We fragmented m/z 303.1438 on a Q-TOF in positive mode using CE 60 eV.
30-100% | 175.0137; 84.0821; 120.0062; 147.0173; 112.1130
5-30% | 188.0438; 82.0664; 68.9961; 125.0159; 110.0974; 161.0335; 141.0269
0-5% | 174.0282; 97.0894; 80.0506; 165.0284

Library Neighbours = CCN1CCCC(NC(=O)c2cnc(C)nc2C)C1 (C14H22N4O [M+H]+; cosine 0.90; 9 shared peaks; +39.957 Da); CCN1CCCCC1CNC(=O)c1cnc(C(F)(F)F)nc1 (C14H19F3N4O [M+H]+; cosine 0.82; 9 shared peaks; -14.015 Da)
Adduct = [M+H]+
Neutral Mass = 302.1354
Formula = C13H17F3N4O
Fragments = 188.0438 C7H5F3N3+; 175.0137 C6H2F3N2O+; 147.0173 C5H2F3N2+; 112.1130 C7H14N+; 84.0821 C5H10N+
Groups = amide, tertiary amine, piperidine, pyrimidine, trifluoromethyl
Smiles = CCN1CCCC(NC(=O)c2cnc(C(F)(F)F)nc2)C1
